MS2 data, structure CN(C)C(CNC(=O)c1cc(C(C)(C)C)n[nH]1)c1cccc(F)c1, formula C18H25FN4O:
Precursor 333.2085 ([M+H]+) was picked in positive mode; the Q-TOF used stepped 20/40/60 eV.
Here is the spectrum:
> 30 %: [151.0874, 288.1510]
5–30 %: [108.0690, 136.0641, 333.2089]
≤ 5 %: [95.0246]
CCS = 188.1
